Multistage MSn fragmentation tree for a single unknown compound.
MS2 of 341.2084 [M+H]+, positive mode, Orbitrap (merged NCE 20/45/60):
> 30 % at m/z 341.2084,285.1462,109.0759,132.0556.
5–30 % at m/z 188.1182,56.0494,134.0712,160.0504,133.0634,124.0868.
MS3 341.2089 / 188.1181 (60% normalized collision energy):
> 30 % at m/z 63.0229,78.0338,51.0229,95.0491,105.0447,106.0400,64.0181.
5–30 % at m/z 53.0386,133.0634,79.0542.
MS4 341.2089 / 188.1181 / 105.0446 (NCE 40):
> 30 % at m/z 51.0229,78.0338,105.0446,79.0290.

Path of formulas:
C18H25N6O+, minus C7H11N3O gives C11H14N3+, minus C5H9N gives C6H5N2+
- Candidate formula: C18H24N6O
- What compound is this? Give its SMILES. CCC(C)n1ncc2c(C(=O)Nc3c(C)nn(C)c3C)cc(C)nc21
